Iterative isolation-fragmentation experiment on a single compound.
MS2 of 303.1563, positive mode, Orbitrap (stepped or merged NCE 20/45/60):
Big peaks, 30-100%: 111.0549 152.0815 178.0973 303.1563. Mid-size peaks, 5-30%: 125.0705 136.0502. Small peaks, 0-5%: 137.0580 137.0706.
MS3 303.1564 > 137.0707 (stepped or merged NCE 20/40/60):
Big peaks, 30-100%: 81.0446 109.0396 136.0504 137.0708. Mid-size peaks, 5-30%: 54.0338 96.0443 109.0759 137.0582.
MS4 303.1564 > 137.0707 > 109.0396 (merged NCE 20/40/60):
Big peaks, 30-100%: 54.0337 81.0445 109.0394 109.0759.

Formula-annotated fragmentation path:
C14H19N6O2+ -(C7H10N4O)-> C7H9N2O+ -(C2H4)-> C5H5N2O+
Q: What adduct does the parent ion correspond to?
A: [M+H]+
Q: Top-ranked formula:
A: C14H18N6O2
Q: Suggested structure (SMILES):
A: COc1cc(N2CCN(c3nccn(C)c3=O)CC2)ncn1
